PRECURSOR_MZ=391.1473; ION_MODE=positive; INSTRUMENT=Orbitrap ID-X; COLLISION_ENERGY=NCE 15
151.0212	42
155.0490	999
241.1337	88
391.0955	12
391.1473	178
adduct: [M+H]+
neutral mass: 390.1402
formula: C23H22N2O2S
precursor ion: C23H23N2O2S+
fragments: 241.1337 C15H17N2O+, 155.0490 C11H7O+, 151.0212 C8H7OS+
groups: amide, benzene ring, piperazine, thiophene
smiles: O=C(c1cccc2ccccc12)N1CCN(C(=O)C2CC2c2cccs2)CC1
